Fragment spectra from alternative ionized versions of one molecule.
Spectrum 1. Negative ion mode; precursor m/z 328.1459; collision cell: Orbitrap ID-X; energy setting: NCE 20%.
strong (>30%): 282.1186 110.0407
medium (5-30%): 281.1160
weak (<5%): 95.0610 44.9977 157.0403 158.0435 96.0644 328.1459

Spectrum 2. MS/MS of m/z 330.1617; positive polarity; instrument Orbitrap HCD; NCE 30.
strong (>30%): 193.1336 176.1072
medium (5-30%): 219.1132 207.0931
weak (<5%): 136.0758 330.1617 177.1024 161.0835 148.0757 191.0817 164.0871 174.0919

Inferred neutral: 329.1532 from 328.1459 as [M-H]-; 329.1544 from 330.1617 as [M+H]+
- Assigned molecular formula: C18H20FN3O2
- Which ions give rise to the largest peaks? from the [M+H]+ precursor, 219.1132 C12H15N2O2+, 207.0931 C11H12FN2O+, 193.1336 C11H17N2O+, 176.1072 C11H14NO+, 136.0758 C8H10NO+
- Structure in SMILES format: COc1ccccc1N1CCC(NC(=O)Nc2cccc(F)c2)C1
